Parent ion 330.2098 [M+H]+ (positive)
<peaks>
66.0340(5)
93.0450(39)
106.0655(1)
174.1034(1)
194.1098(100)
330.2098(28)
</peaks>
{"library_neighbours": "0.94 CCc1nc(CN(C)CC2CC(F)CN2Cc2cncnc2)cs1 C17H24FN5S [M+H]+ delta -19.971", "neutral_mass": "329.2016", "candidate_formulas": "C17H31NO3S (+0.2 ppm), C18H24FN5 (+2.9 ppm), C10H28FN7O2S (+4.9 ppm), C14H30ClF2N3O (-6.1 ppm), C12H29ClFN5O2 (+9.5 ppm); 15 CHNOPSFCl formulas within 10 ppm", "formula": "C18H24FN5", "fragments": "194.1098 C10H13FN3+; 93.0450 C5H5N2+; 66.0340 C4H4N+", "smiles": "Cc1cccnc1CN(C)CC1CC(F)CN1Cc1cncnc1", "instrument": "Bruker timsTOF Pro 2", "collision_energy": "20/40/60 eV combined", "ccs": "171.2"}
